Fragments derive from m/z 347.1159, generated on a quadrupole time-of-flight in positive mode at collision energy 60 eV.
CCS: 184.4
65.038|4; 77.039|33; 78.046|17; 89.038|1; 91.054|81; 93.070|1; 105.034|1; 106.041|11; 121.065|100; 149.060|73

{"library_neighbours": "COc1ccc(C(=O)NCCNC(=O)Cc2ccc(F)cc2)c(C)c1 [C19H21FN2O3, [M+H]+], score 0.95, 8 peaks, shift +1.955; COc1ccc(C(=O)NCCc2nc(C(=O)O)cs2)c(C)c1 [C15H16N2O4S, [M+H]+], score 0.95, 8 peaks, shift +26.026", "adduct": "[M+H]+", "formula": "C18H19ClN2O3", "rdbe": "10", "smiles": "COc1ccc(C(=O)NCCNC(=O)c2ccccc2Cl)c(C)c1"}
